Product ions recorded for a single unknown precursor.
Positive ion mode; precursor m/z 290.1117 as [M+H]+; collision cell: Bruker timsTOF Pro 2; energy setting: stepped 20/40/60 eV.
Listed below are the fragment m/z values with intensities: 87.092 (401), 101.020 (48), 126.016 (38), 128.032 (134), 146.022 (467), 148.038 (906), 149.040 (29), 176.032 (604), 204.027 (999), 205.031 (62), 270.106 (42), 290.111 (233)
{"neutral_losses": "FH (hydrogen fluoride) to 270.106", "formula": "C12H14F3N3O2", "smiles": "NC1CCN(C(=O)Cn2cccc(C(F)(F)F)c2=O)C1"}
